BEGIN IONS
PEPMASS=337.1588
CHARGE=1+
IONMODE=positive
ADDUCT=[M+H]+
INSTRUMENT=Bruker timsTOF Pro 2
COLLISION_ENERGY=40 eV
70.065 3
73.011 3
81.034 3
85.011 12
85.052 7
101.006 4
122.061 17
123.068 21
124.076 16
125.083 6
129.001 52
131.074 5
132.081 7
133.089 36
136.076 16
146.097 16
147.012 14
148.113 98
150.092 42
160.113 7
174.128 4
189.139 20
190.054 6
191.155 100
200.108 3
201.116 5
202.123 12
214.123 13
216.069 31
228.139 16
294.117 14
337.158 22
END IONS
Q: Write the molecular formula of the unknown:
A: C17H24N2O3S
Q: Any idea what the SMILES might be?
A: Cc1cccc(N2CCN(C(=O)C3CCS(=O)(=O)C3)CC2)c1C
Q: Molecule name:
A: 3-[4-(2,3-dimethylphenyl)piperazine-1-carbonyl]-1lambda6-thiolane-1,1-dione
